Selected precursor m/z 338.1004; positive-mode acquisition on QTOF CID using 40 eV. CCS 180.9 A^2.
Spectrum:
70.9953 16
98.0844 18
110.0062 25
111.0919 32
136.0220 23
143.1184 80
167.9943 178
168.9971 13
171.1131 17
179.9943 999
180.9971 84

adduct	[M+H]+
neutral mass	337.0919
formula	C15H19N3O2S2
fragments	179.9943 C8H6NS2+, 167.9943 C7H6NS2+, 143.1184 C7H15N2O+, 111.0919 C6H11N2+
groups	lactam; methoxy; tertiary amine; piperazine; thiophene; thiazole
smiles	COCCN1CCN(Cc2cnc(-c3cccs3)s2)CC1=O
name	1-(2-methoxyethyl)-4-{[2-(thiophen-2-yl)-1,3-thiazol-5-yl]methyl}piperazin-2-one
